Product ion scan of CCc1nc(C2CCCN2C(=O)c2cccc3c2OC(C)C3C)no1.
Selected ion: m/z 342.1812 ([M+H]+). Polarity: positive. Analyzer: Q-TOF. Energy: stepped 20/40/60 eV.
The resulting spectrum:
strong (>30%): 133.029 175.076
medium (5-30%): 105.034 342.181
weak (<5%): 91.055 147.044
